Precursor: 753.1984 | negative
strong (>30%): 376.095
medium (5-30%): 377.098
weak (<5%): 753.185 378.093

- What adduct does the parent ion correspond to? [2M-H]-
- Formula: C19H20ClNO5
- Which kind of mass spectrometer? Bruker timsTOF Pro 2
- Collision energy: 20 eV
- Collision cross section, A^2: 262.5
